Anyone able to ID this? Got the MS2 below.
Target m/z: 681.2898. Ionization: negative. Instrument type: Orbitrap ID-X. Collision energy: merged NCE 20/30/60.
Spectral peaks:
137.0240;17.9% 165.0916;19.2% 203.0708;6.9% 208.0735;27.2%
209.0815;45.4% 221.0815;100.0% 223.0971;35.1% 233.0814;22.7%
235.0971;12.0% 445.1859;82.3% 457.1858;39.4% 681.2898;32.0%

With [M-H]- as the ion type, we get M = 681.2898 + 1.0073 = 682.2971.
Tolerance 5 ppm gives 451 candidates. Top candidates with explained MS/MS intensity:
C32H45F6N2O5P +0.1 ppm, 100%
C31H42ClF3N8O4 +0.2 ppm, 100%
C36H49F3O5S2 -0.4 ppm, 100%
C30H43FN6O11 -0.5 ppm, 100%
C37H46O12 -2.7 ppm, 100%
Result: C37H46O12 (-2.7 ppm, RDBE 15). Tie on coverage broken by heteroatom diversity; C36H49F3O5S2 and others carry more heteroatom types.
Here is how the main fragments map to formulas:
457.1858 C25H29O8-, loss of C12H16O4
445.1859 C24H29O8-, loss of C13H16O4
235.0971 C13H15O4-, loss of C24H30O8
233.0814 C13H13O4-, loss of C24H32O8
223.0971 C12H15O4-, loss of C25H30O8
221.0815 C12H13O4-, loss of C25H32O8
209.0815 C11H13O4-, loss of C26H32O8
208.0735 C11H12O4-, loss of C26H33O8
165.0916 C10H13O2-, loss of C27H32O10
Verdict: Agrimol B, formula C37H46O12, SMILES c1(C(=O)CCC)c(O)c(Cc2c(O)c(Cc3c(O)c(C)c(OC)c(C(=O)CCC)c3O)c(O)c(C(=O)C(C)CC)c2O)c(O)c(C)c1OC.
Which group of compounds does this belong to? Diarylheptanoids / Linear diarylheptanoids
